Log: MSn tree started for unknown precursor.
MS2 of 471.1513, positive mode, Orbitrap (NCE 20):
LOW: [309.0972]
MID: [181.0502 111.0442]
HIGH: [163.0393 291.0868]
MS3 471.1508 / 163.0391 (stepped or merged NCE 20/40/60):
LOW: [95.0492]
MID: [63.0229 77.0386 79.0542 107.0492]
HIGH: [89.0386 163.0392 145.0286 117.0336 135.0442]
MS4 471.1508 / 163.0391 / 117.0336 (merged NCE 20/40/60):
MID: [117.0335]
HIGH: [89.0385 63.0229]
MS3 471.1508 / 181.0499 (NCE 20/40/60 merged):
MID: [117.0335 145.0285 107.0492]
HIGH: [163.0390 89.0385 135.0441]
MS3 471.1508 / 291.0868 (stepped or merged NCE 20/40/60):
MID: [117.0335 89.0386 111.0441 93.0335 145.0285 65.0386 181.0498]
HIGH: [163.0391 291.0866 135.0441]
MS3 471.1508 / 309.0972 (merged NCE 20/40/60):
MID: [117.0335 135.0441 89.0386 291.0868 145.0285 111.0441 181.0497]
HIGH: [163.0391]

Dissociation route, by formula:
C21H27O12+, minus C12H20O9 gives C9H7O3+, minus CH2O2 gives C8H5O+
C21H27O12+, minus C12H18O8 gives C9H9O4+
C21H27O12+, minus C6H12O6 gives C15H15O6+
C21H27O12+, minus C6H10O5 gives C15H17O7+
Which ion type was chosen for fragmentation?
[M+H]+
Identify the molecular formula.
C21H26O12
What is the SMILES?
O=C(C=Cc1ccc(O)c(O)c1)OC1C(O)C=CC(OC2OC(CO)C(O)C(O)C2O)C1O
